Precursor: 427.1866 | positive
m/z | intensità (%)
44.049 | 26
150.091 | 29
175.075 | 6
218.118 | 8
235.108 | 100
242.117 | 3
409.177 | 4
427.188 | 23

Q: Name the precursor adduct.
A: [M+H]+
Q: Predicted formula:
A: C23H26N2O6
Q: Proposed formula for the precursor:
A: C23H27N2O6+
Q: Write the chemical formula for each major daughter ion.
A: 235.108 C12H15N2O3+, 150.091 C9H12NO+, 44.049 C2H6N+
Q: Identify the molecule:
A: Panamesine
Q: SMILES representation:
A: c12ccc(C3(O)CCN(CC4CN(c5ccc(OC)cc5)C(=O)O4)CC3)cc1OCO2
Q: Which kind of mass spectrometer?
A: Orbitrap ID-X
Q: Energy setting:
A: NCE 20
